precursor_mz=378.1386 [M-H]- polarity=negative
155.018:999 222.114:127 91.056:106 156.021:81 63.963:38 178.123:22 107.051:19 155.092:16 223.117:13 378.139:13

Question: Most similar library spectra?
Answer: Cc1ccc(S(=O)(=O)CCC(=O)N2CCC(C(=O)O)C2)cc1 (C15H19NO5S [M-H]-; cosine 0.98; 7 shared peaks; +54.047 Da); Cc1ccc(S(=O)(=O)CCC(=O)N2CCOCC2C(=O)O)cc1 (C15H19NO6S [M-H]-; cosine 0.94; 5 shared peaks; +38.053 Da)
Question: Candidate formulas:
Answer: C9H21ClF3N9O2 (0.0 ppm), C19H25NO5S (+1.4 ppm), C12H28ClFN3O5P (+5.2 ppm), C17H22ClF4N3 (+5.4 ppm), C12H17F4N9O (-8.8 ppm); 91 CHNOPSFCl formulas within 10 ppm
Question: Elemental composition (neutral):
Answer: C19H25NO5S
Question: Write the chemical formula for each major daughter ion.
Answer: 222.114 C12H16NO3-, 155.018 C7H7O2S-, 91.056 C7H7-
Question: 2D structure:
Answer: Cc1ccc(S(=O)(=O)CCC(=O)N2C(C(=O)O)CC3CCCCC32)cc1
Question: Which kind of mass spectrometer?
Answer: Bruker timsTOF Pro 2
Question: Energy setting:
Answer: 20/40/60 eV combined
Question: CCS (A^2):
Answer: 187.4
